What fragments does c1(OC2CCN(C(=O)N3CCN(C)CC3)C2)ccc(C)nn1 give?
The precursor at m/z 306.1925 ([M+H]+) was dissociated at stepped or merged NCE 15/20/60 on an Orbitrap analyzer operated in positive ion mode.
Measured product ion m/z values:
# low abundance (<5%)
70.0651; 69.0334; 82.0651
# less abundant (5-30%)
96.0444; 99.0917; 306.1927; 98.0839; 101.1072; 85.0760; 68.0494
# abundant (>30%)
196.1444; 127.0866
